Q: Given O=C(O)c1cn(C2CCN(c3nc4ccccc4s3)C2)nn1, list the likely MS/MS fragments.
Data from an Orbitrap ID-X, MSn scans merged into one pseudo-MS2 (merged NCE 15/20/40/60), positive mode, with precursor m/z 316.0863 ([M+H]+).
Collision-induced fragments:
53.039[6] [C4H5+] / 65.039[4] / 68.049[5] [C4H6N+] / 82.065[3] / 109.011[10] / 134.006[8] [C7H4NS+] / 136.022[19] [C7H6NS+] / 148.022[5] [C8H6NS+] / 151.032[4] [C7H7N2S+] / 152.016[6] / 163.032[27] [C8H7N2S+] / 169.076[5] / 174.037[5] [C10H8NS+] / 175.033[7] [C9H7N2S+] / 176.053[5] [C10H10NS+] / 186.037[13] [C11H8NS+] / 187.032[7] [C10H7N2S+] / 188.040[7] [C10H8N2S+] / 203.064[100] [C11H11N2S+] / 272.097[49] [C13H14N5S+]
